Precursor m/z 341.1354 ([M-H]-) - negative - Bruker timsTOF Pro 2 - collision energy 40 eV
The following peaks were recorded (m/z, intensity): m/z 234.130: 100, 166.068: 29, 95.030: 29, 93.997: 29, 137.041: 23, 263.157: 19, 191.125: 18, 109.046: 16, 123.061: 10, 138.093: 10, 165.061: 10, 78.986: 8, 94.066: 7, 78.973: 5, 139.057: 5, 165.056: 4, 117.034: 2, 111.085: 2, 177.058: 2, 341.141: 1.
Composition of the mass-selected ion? C16H22FN2O3S-
Formula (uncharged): C16H23FN2O3S
Degrees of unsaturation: 6
Resolved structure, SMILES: CS(=O)(=O)NCCC(=O)NC(c1ccc(F)cc1)C1CCCC1
Title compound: N-[cyclopentyl(4-fluorophenyl)methyl]-3-methanesulfonamidopropanamide
